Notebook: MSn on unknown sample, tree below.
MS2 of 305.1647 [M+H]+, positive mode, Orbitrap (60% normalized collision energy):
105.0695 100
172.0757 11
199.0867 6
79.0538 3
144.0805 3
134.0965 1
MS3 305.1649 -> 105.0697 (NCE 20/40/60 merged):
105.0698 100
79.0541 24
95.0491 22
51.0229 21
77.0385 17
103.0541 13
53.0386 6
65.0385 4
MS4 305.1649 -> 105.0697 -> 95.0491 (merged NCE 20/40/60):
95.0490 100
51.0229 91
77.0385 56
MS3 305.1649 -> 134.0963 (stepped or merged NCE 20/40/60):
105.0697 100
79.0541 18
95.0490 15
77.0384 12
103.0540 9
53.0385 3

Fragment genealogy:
C20H21N2O+ -(C12H12N2O)-> C8H9+
C20H21N2O+ -(C11H9NO)-> C9H12N+
MolecularFormula:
C20H20N2O
Structure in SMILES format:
Cc1ccc(CN2CCc3[nH]c4ccccc4c(=O)c3C2)cc1
